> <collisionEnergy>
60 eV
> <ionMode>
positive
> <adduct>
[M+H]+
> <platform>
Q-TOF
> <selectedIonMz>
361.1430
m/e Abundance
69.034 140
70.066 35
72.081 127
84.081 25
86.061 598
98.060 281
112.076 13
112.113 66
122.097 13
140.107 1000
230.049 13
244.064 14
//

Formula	C18H21ClN4O2
Smiles	CC(C)C(C(=O)Nc1ccn(-c2ccccc2Cl)n1)N1CCCC1=O
